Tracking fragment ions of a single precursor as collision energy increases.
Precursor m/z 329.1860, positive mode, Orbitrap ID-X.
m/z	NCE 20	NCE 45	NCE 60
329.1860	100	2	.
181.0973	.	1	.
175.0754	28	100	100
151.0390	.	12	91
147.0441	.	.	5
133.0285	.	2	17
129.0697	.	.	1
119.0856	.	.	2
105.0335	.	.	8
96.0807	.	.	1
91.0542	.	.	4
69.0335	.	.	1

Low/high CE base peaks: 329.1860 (C19H25N2O3+) / 175.0754 (C11H11O2+).
What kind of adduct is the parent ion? [M+H]+
Give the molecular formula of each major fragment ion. 175.0754 C11H11O2+, 133.0285 C8H5O2+
Molecular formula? C19H24N2O3
Can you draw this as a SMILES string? CC1(C)COc2c(C(=O)N3CCC4(CC3)CNC(=O)C4)cccc21
